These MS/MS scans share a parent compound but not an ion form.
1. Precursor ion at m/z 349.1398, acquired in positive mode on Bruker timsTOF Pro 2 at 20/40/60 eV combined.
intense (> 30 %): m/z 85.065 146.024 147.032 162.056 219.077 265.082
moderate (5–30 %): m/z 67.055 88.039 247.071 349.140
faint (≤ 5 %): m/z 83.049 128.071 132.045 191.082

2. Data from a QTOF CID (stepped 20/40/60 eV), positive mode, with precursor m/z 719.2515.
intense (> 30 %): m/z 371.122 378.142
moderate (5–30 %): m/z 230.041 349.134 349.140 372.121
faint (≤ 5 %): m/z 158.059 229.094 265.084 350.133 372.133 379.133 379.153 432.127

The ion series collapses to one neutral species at 348.1325 from 349.1398 as [M+H]+, 348.1311 from 719.2515 as [2M+Na]+.
- Elemental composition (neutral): C17H20N2O6
- Dominant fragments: from the [2M+Na]+ precursor, 371.122 C17H20N2NaO6+
- Give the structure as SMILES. COc1cc(C#N)ccc1OCC(=O)N(CC(=O)O)C1CCOCC1
